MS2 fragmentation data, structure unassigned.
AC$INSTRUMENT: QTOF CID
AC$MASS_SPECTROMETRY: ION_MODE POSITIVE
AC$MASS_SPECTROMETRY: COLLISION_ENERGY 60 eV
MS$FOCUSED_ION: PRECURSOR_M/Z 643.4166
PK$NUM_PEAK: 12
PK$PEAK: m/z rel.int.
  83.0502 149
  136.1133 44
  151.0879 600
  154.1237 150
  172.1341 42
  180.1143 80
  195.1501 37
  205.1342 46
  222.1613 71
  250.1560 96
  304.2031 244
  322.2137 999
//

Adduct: [2M+H]+
Uncharged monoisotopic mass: 321.2052
Q: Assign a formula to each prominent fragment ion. 322.2137 C17H28N3O3+; 304.2031 C17H26N3O2+; 250.1560 C13H20N3O2+; 222.1613 C12H20N3O+; 180.1143 C9H14N3O+; 154.1237 C9H16NO+; 151.0879 C8H11N2O+; 83.0502 C5H7O+
Fragment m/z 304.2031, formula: C17H26N3O2+
Best-fit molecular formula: C17H27N3O3
List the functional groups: amide, morpholine, pyrazole
Identify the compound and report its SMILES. CC1(C)CN(C(=O)c2cc(C(C)(C)C)n[nH]2)CC2(CCOC2)O1
